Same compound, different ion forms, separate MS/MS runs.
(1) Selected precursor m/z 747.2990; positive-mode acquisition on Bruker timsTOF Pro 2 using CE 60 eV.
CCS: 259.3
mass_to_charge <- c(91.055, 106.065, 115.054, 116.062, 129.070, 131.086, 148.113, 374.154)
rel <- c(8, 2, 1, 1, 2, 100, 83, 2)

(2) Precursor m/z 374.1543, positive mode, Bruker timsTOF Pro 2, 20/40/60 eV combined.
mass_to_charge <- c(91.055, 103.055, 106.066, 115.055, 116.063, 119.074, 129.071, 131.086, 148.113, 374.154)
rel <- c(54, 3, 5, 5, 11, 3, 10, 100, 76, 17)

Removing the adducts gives 373.1459 from 747.2990 as [2M+H]+; 373.1470 from 374.1543 as [M+H]+.
formula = C19H23N3O3S
fragments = from the [M+H]+ precursor, 148.113 C10H14N+; 131.086 C10H11+; 129.071 C10H9+; 116.063 C9H8+; 91.055 C7H7+
smiles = NS(=O)(=O)c1ccc(CCNC(=O)NC(c2ccccc2)C2CC2)cc1
